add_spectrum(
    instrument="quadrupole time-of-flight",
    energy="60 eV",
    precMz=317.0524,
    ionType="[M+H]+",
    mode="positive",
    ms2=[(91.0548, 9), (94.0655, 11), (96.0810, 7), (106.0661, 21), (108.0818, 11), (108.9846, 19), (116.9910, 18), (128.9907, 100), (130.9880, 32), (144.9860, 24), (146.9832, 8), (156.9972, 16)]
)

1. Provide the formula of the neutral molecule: C13H14ClFN2O2S
2. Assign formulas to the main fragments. 128.9907 C6H3ClF+; 96.0810 C6H10N+; 94.0655 C6H8N+
3. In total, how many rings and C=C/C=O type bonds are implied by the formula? 7
4. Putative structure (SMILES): c1(S(=O)(=O)N(CCC#N)CC2CC2)ccc(F)cc1Cl
